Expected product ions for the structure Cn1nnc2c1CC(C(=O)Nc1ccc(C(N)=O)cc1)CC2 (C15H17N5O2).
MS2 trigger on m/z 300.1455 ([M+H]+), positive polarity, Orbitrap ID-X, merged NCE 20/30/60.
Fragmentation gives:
	300.1456: 100
	283.1190: 50
	255.1128: 43
	146.0235: 4
	136.0867: 21
	120.0442: 32
	110.0710: 4
	108.0805: 44
	107.0601: 9
	106.0648: 6
	95.0488: 4
	94.0648: 6
	93.0570: 27
	92.0492: 8
	79.0539: 6
	67.0539: 10
